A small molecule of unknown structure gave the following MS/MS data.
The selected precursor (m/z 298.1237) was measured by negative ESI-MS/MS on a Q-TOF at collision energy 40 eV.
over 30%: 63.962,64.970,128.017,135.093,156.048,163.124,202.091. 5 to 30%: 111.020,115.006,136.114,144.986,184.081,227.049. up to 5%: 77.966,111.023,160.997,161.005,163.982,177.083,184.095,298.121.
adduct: [M-H]-
formula: C13H21N3O3S
smiles: Cc1onc(N)c1S(=O)(=O)NC(C1CCC1)C1CCC1
